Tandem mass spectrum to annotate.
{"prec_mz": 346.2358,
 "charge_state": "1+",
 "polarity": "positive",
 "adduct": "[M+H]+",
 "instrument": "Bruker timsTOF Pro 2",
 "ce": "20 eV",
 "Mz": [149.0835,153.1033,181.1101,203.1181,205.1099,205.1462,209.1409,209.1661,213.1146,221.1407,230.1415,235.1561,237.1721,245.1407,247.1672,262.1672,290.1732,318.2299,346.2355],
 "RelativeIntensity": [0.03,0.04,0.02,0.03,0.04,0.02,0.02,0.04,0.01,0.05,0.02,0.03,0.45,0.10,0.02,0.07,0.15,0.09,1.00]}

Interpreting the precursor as [M+H]+ gives M = 346.2358 - 1.0073, i.e. 345.2285 Da.
Candidates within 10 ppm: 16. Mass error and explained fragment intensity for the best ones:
C14H28FN7O2 -0.9 ppm, 47%
C17H27N7O +2.4 ppm, 82%
C15H32N5O2P -2.4 ppm, 49%
Top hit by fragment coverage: C17H27N7O [+2.4 ppm, RDBE 8]
Assign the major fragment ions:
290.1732 C13H20N7O+, loss of butene (C4H8)
237.1721 C12H21N4O+, loss of C5H7N3
221.1407 C11H17N4O+, loss of C6H11N3
205.1099 C10H13N4O+, loss of C7H15N3
149.0835 C7H9N4+, loss of C10H19N3O
Possible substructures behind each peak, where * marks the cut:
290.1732 *n1cc(CN2CC(OC)CC2c2nc(C3CC3)n[nH]2)nn1
237.1721 *C1CC(OC)CN1Cc1cn(C(C)(C)C)nn1
221.1407 *CN1CC(OC)CC1c1nc(C2CC2)n[nH]1
205.1099 *N1CC(OC)CC1c1nc(C2CC2)n[nH]1
Correct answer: COC1CC(c2nc(C3CC3)n[nH]2)N(Cc2cn(C(C)(C)C)nn2)C1 with formula C17H27N7O
